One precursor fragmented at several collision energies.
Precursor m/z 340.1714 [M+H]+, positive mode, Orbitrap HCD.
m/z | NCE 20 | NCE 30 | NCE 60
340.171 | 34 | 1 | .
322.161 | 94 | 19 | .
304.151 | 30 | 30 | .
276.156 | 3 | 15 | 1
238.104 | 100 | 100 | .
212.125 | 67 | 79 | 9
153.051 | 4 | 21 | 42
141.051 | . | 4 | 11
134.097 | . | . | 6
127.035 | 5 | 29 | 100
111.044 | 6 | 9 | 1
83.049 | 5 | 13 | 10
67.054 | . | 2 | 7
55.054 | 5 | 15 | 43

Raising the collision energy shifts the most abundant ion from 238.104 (C13H14F2NO+) to 127.035 (C7H5F2+).
- Identify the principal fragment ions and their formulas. 322.161 C18H22F2NO2+; 304.151 C18H20F2NO+; 276.156 C17H20F2N+; 238.104 C13H14F2NO+; 212.125 C12H16F2N+; 153.051 C9H7F2+; 141.051 C8H7F2+; 127.035 C7H5F2+
- So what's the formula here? C18H23F2NO3
- Best-matching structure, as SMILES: O=C(C(O)C1(O)CCC1)N1CCC(Cc2cc(F)ccc2F)CC1
